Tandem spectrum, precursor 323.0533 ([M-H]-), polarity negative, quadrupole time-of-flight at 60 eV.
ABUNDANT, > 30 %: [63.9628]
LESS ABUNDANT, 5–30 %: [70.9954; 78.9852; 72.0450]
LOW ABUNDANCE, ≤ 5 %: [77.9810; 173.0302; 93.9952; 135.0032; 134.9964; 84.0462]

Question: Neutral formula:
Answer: C14H16N2O3S2
Question: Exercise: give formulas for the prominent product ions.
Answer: 78.9852 CH3O2S-, 72.0450 C3H6NO-, 63.9628 O2S-
Question: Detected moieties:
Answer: amide, sulfone, benzene ring, thiazole
Question: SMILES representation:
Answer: CNC(=O)CS(=O)(=O)Cc1sc(-c2ccccc2)nc1C
